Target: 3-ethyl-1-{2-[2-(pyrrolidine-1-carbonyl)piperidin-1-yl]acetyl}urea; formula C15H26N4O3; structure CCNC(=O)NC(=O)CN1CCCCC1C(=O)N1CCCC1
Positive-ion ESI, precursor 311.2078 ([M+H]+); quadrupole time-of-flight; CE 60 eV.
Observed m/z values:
strong (>30%): 96.0812 139.0872
medium (5-30%): 68.0499 83.0736 84.0810 111.0557 124.0761 141.1022 167.0821
weak (<5%): 69.0706 80.0499 81.0578 82.0654 94.0652 98.0963 139.0500
CCS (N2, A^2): 175.1
